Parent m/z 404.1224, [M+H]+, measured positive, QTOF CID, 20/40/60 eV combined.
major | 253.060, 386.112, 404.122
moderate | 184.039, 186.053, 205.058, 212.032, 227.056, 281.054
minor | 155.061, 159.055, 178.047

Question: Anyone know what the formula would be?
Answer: C20H16F3N3O3
Question: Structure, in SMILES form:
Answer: c1(C(=O)Nc2ccccc2OC)nn(-c2ccccc2C(F)(F)F)c(C)cc1=O
